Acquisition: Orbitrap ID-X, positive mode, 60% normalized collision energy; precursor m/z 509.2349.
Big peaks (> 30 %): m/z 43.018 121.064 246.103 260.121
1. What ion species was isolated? [M+H]+
2. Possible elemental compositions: C18H36F3N4O7P (+0.5 ppm), C27H34F2O7 (+0.7 ppm), C28H30F2N4O3 (-1.9 ppm), C22H44Cl2FO5P (-2.2 ppm), C23H33F5N4OS (-3.7 ppm); 151 CHNOPSFCl formulas within 5 ppm
3. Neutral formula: C27H34F2O7
4. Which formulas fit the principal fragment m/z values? 260.121 C16H17FO2+, 121.064 C8H9O+, 43.018 C2H3O+
5. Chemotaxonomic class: Steroids and steroid derivatives / Pregnane steroids
6. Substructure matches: ester; ketone; alcohol; steroid-type tetracycle
7. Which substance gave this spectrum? difluprednate
8. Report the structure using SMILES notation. CCCC(=O)OC1(C(=O)COC(C)=O)CCC2C3CC(F)C4=CC(=O)C=CC4(C)C3(F)C(O)CC21C
